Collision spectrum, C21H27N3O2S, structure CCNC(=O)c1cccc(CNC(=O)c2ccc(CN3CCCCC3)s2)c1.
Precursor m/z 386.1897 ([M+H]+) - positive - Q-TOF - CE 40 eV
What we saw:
mz,intensity,formula
84.081,2,C5H10N+
97.011,36,C5H5S+
125.006,33,C6H5OS+
177.103,15,C10H13N2O+
187.058,3,
213.037,3,C13H9OS+
258.059,100,C14H12NO2S+
260.057,8,
Collision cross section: 188.2
